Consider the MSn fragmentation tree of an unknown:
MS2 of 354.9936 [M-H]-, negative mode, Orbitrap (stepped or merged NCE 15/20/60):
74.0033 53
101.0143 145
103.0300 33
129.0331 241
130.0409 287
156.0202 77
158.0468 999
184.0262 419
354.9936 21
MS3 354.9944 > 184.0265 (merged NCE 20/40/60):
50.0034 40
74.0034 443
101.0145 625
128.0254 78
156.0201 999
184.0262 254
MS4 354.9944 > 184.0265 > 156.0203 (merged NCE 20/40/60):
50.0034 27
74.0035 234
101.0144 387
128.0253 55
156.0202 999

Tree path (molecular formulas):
C14H8BrN6O- -(C6H6BrN)-> C8H2N5O- -(N2)-> C8H2N3O-
So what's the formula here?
C14H9BrN6O
What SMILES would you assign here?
n1[nH]nc2c(C#N)ccc(NC(=O)Nc3ccccc3Br)c12
